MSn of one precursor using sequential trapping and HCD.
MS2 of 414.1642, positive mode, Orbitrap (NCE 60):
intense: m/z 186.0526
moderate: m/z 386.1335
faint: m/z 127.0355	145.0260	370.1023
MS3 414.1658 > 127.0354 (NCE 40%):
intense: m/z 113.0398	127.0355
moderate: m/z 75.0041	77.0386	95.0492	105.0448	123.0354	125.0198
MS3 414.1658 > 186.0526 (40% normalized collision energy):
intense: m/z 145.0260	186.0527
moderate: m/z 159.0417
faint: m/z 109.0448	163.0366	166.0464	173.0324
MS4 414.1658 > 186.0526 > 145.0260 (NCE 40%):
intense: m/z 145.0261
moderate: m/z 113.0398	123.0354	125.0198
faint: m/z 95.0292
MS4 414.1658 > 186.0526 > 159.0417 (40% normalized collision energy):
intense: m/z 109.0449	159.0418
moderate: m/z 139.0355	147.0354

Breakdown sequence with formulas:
C20H19F3N7+ -(C13H14FN7)-> C7H5F2+
ADDUCT: [M+H]+
FORMULA: C20H18F3N7
SMILES: Cn1ncc(-c2nn(C)c3ncnc(N4CCC4)c23)c1-c1ccc(C(F)(F)F)cc1
